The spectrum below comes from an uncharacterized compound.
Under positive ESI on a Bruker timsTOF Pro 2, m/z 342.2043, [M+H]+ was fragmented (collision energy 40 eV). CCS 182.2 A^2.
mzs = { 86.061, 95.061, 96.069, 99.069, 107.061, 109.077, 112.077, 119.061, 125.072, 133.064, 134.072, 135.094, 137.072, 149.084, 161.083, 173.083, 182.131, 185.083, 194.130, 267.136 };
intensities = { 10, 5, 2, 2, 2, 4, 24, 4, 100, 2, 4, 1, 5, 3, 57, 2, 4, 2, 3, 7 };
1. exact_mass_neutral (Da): 341.1964
2. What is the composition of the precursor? C17H24N7O+
3. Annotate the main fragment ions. 267.136 C14H15N6+; 161.083 C8H9N4+; 125.072 C6H9N2O+; 112.077 C6H10NO+; 86.061 C4H8NO+
4. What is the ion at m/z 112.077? C6H10NO+
5. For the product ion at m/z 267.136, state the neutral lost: C3H9NO
6. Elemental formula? C17H23N7O
7. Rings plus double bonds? 10
8. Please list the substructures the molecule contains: tertiary amine, aniline nitrogen, nitrile, morpholine, pyrazole
9. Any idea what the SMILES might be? Cc1nnc(NCC2OCCN(C)C2c2ccnn2C)c(C#N)c1C
